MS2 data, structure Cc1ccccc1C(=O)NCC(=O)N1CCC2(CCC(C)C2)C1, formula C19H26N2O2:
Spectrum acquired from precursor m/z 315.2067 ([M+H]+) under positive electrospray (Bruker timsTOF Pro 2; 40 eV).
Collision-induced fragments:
# MEDIUM (5 to 30%)
152.144 [C10H18N+],140.144 [C9H18N+]
# STRONG (over 30%)
119.050 [C8H7O+],91.055 [C7H7+]
Collision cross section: 183.2
